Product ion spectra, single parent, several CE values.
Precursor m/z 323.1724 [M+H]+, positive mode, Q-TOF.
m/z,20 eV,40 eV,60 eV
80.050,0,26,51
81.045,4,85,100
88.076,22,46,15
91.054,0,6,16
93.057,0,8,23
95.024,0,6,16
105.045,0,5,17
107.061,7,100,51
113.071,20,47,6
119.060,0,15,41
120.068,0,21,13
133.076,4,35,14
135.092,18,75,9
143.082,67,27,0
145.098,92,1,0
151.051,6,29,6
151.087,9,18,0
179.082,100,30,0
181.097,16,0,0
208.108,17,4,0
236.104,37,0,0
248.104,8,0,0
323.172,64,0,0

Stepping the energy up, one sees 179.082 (C9H11N2O2+) lose its lead to 81.045 (C4H5N2+).
Question: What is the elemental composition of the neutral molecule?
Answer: C15H22N4O4
Question: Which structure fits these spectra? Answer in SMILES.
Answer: COCCN1CN(C(=O)C2CCCOC2c2cn[nH]c2)CC1=O
